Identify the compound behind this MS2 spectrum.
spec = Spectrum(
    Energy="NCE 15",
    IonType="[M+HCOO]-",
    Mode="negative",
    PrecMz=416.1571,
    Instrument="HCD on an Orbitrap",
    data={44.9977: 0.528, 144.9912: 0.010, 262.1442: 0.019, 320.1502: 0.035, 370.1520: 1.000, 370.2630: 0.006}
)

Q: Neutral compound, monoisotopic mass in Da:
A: 371.1594
Q: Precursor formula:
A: C19H22N5O6-
Q: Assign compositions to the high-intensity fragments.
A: 370.1520 C18H20N5O4-, 44.9977 CHO2-
Q: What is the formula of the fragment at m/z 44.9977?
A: CHO2-
Q: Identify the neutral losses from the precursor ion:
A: CH2O2 (formic acid from the adduct) to 370.1520
Q: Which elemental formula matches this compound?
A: C18H21N5O4
Q: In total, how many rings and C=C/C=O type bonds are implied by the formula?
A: 11
Q: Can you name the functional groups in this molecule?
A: amide, benzene ring, piperidine
Q: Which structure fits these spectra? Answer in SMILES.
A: C(=O)(CNC(=O)c1ccc2c(c1)OCO2)N1CCC(Cn2ccnn2)CC1
